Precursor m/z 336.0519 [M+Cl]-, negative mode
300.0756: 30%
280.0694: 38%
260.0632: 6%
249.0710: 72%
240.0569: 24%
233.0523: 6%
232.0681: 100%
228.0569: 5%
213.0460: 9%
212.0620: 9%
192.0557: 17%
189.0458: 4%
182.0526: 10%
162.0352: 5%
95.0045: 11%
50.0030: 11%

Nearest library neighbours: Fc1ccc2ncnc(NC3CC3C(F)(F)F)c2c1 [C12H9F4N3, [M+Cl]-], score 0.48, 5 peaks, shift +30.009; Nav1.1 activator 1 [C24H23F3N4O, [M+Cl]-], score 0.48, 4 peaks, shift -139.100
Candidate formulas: C7H17Cl2N7O2 (+1.4 ppm), C13H11F4N3O (-4.4 ppm), C8H17FN3O6P (-4.7 ppm); 20 CHNOPSFCl formulas within 5 ppm
What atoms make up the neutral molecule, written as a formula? C13H11F4N3O
Elemental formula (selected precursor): C13H11ClF4N3O-
Fragment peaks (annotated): 280.0694 C13H9F3N3O-, 249.0710 C12H9F2N3O-, 232.0681 C12H8F2N3-
Index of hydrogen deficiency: 8
What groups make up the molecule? aniline nitrogen, benzene ring, pyrimidine
Identify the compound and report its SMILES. Cc1nc(Nc2ccc(OC(F)F)cc2)cc(C(F)F)n1
MS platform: Orbitrap ID-X
CE: 60% (normalized)
